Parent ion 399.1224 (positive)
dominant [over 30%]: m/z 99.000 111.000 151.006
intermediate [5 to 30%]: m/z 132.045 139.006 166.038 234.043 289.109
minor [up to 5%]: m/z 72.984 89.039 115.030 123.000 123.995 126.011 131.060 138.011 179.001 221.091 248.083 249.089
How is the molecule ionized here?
[M+H]+
Formula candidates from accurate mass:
C20H19ClN4O3 (+1.4 ppm), C17H23ClN4O3S (-7.1 ppm), C14H23F5O5S (-8.8 ppm), C11H20FN6O7P (+9.1 ppm); 188 CHNOPSFCl formulas within 10 ppm
MolecularFormula:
C20H19ClN4O3
What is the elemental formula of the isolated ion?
C20H20ClN4O3+
Assigned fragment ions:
234.043 C11H9ClN3O+; 132.045 C8H6NO+; 111.000 C6H4Cl+
Structure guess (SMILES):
c1ccc(-n2nc(C(=O)Nc3cccc(CC(=O)OC)c3)nc2CC)c(Cl)c1
Instrument:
Bruker timsTOF Pro 2
Which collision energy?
60 eV
CCS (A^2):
204.3
